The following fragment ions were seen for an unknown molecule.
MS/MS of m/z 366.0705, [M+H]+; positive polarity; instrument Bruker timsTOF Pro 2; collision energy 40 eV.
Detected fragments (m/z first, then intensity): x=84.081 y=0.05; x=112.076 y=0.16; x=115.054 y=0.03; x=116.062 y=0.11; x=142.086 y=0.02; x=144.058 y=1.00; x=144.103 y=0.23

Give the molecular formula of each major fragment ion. 144.103 C7H14NO2+, 144.058 C10H8O+, 112.076 C6H10NO+. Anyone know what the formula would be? C17H20BrNO3. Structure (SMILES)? COC(=O)C1CCN(C(=O)C2CC2c2cccc(Br)c2)CC1.
